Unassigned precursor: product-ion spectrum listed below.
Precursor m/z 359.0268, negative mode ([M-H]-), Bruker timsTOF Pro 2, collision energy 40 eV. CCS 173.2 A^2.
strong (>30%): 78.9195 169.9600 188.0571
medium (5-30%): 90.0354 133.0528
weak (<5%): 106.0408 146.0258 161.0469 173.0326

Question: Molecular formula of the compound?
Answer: C14H13BrN6O
Question: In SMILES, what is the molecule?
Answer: Cn1ncc2c(NCC(=O)Nc3ccccc3Br)ncnc21
Question: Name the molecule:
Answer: N-(2-bromophenyl)-2-({1-methyl-1H-pyrazolo[3,4-d]pyrimidin-4-yl}amino)acetamide
